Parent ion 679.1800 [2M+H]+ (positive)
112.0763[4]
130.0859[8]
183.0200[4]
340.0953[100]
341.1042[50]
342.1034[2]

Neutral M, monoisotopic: 339.0874
Give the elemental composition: C16H18ClNO5
Rings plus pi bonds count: 8
Annotated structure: CC1(C(=O)O)CCN(C(=O)Cc2cc(Cl)c3c(c2)OCCO3)C1
Name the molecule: 1-[2-(8-chloro-2,3-dihydro-1,4-benzodioxin-6-yl)acetyl]-3-methylpyrrolidine-3-carboxylic acid
Instrument: Bruker timsTOF Pro 2
Energy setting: 20/40/60 eV combined
CCS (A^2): 243.8
